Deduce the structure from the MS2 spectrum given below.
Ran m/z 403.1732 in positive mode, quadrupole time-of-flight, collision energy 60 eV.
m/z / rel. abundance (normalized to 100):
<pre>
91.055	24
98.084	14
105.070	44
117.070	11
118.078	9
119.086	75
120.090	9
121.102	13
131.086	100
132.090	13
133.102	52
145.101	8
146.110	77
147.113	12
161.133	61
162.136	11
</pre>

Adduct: [M+H]+
Precursor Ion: C18H31N2O4S2+
Formula: C18H30N2O4S2
Rdbe: 5
Smiles: Cc1cc(C(C)(C)C)cc(C)c1S(=O)(=O)N1CCCN(S(C)(=O)=O)CC1
Name: 1-(4-tert-butyl-2,6-dimethylbenzenesulfonyl)-4-methanesulfonyl-1,4-diazepane
